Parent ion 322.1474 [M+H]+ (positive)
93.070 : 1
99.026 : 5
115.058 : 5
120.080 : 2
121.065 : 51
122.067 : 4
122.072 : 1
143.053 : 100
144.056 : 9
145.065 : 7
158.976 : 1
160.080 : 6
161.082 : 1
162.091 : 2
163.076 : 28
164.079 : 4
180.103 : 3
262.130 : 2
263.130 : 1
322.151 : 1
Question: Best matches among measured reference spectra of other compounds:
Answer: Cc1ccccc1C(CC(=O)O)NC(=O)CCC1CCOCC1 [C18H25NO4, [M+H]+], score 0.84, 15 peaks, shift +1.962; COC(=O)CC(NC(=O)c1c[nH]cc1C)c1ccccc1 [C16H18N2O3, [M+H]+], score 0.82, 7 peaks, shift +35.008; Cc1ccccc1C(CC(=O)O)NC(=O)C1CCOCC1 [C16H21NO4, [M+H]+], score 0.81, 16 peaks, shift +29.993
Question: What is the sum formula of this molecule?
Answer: C17H23NO3S
Question: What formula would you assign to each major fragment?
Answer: 163.076 C10H11O2+; 143.053 C7H11OS+; 121.065 C8H9O+
Question: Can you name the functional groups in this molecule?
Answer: carboxylic acid, amide, thioether, benzene ring
Question: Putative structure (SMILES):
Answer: Cc1ccccc1C(CC(=O)O)NC(=O)CC1CCSCC1
Question: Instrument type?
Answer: Bruker timsTOF Pro 2
Question: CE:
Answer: 20 eV
Question: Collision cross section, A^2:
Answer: 178.1
